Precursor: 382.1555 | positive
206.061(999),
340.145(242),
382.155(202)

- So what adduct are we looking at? [M+H]+
- Which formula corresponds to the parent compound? C24H19N3O2
- Parent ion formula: C24H20N3O2+
- Which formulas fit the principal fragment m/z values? 340.145 C22H18N3O+; 206.061 C14H8NO+
- Structural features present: amide; nitrile; benzene ring
- Top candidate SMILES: CC(=O)N1CCc2cc(NC(=O)c3ccccc3-c3ccccc3C#N)ccc21
- Instrument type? Bruker timsTOF Pro 2
- Energy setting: 20 eV
- Collision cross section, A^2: 184.8
